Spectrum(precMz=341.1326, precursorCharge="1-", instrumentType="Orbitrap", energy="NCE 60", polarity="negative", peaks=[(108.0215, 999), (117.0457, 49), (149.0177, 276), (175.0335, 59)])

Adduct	[M-H]-
Formula	C19H22N2O2S
Smiles	CCC(C)Oc1ccc(OCCSc2nc3ccccc3[nH]2)cc1
